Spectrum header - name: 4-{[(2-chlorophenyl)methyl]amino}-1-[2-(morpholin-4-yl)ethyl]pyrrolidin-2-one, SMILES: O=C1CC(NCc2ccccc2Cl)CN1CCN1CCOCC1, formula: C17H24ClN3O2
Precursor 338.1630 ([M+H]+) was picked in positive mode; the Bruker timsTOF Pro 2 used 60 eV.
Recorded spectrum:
69.045 | 2% / 82.066 | 12% / 89.039 | 5% / 96.069 | 3% / 99.000 | 3% / 100.076 | 3% / 110.061 | 18% / 125.016 | 100% / 131.073 | 3% / 138.011 | 3%
CCS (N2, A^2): 177.3
